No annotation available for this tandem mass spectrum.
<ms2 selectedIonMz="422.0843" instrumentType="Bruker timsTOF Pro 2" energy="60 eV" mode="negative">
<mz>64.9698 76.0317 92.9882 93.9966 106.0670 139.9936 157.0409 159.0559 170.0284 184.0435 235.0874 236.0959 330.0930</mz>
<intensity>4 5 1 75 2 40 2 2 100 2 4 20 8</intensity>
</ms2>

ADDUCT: [M-H]-
FORMULA: C18H21N3O5S2
SMILES: c1c(NC(=O)c2ccc(S(=O)(=O)NC)cc2)ccc(C)c1N1CCCS1(=O)=O
